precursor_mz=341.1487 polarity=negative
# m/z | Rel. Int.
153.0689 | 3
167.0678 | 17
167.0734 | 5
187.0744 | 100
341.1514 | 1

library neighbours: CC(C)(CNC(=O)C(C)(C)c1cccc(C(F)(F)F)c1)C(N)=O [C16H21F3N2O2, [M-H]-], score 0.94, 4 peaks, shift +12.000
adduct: [M-H]-
formula: C17H21F3N2O2
precursor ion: C17H20F3N2O2-
fragments: 187.0744 C10H10F3-; 167.0678 C10H9F2-
smiles: CC(C)(CNC(=O)CNC(=O)C1CC1)c1cccc(C(F)(F)F)c1
instrument: Bruker timsTOF Pro 2
collision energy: 40 eV
ccs: 183.9
